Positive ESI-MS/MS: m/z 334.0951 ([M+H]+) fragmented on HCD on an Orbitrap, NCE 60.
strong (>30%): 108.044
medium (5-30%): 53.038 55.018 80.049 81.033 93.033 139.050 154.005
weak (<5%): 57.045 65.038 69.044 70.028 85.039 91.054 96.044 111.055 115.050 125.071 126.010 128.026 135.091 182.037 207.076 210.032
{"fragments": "139.050 C6H7N2O2+; 108.044 C6H6NO+; 93.033 C6H5O+; 80.049 C5H6N+; 55.018 C3H3O+", "formula": "C16H16ClN3O3", "smiles": "CC(=NNC(=O)CCC(=O)Nc1ccccc1Cl)c1ccco1"}
